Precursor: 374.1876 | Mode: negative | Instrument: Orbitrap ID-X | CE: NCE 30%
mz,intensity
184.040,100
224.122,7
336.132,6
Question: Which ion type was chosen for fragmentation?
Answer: [M-H]-
Question: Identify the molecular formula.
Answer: C23H25N3O2
Question: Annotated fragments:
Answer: 184.040 C11H6NO2-
